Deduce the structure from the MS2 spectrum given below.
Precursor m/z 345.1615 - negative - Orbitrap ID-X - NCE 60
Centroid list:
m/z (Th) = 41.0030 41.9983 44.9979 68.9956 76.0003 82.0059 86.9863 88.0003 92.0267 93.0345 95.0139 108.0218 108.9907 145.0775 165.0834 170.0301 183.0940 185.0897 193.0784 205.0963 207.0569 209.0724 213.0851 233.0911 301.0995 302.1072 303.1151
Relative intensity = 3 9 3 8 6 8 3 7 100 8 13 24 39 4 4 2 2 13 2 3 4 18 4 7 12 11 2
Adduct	[M-H]-
Precursor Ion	C22H21N2O2-
Fragments	302.1072 C19H14N2O2-, 301.0995 C19H13N2O2-, 209.0724 C13H9N2O-, 92.0267 C6H4O-, 41.9983 CNO-
Formula	C22H22N2O2
Rdbe	13
Groups	amide; benzene ring; pyridine
Smiles	CCCOc1cccc(C(=O)Nc2ccc(Cc3ccncc3)cc2)c1
